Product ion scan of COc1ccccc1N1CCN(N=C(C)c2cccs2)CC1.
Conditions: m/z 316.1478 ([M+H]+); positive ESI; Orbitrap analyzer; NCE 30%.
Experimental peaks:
w, 0-5%: [87.092; 126.037; 136.076; 148.076; 164.107]
m, 5-30%: [56.049; 72.081]
s, 30-100%: [150.091; 191.118; 192.126]
